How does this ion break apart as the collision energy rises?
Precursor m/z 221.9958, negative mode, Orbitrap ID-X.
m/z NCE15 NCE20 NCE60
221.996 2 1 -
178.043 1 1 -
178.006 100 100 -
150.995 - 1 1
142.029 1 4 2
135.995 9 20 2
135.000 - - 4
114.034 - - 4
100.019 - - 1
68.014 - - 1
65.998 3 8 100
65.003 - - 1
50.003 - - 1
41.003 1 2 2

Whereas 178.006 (C9H5ClNO-) is the most intense fragment under gentle conditions, 65.998 (C3NO-) prevails under harsh ones.
Q: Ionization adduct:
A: [M-H]-
Q: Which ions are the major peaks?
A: 178.006 C9H5ClNO-; 65.998 C3NO-
Q: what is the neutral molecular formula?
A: C10H6ClNO3
Q: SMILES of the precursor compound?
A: O=C(O)c1cnoc1-c1ccc(Cl)cc1
